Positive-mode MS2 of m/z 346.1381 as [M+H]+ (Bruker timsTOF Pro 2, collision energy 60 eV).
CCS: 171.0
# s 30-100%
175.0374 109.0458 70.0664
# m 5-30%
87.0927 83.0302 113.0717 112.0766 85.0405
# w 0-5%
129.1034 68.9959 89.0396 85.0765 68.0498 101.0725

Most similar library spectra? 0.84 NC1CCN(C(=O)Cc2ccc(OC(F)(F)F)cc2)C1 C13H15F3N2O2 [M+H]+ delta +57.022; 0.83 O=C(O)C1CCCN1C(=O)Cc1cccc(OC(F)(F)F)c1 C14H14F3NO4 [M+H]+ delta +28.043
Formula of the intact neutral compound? C15H18F3N3O3
Key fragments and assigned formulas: 175.0374 C8H6F3O+; 87.0927 C4H11N2+; 70.0664 C4H8N+
Note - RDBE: 7
Anyone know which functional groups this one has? amide, urea, benzene ring, pyrrolidine, trifluoromethyl
SMILES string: CC(=O)N1CCC(NC(=O)NCc2cccc(OC(F)(F)F)c2)C1
